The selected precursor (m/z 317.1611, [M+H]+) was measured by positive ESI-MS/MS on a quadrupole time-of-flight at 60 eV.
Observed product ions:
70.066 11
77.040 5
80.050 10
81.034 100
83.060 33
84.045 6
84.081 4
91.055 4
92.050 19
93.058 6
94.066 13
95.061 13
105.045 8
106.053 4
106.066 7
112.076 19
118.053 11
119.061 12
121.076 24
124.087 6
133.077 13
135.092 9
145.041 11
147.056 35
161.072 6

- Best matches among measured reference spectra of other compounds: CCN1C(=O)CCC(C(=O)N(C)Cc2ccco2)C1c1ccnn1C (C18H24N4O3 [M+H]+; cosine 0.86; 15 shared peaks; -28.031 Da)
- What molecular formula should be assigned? C16H20N4O3
- SMILES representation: CN1C(=O)CCC(C(=O)NCc2ccco2)C1c1ccnn1C
- Identity: (2S,3S)-N-[(furan-2-yl)methyl]-1-methyl-2-(1-methyl-1H-pyrazol-5-yl)-6-oxopiperidine-3-carboxamide
